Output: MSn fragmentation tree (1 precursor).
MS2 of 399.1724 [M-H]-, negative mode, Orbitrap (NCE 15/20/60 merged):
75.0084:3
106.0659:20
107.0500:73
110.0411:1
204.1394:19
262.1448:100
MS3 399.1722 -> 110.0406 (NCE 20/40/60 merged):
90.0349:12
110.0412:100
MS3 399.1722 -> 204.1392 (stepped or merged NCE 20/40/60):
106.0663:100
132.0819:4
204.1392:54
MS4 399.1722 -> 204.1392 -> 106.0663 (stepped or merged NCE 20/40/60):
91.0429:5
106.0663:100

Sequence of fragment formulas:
C22H24FN2O4- -(C16H19NO4)-> C6H5FN-
C22H24FN2O4- -(C9H6FNO3)-> C13H18NO- -(C6H10O)-> C7H8N-
FORMULA	C22H25FN2O4
SMILES	C1(OC(=O)Nc2ccc(F)cc2)CCCC(NC(=O)COc2cccc(C)c2)C1
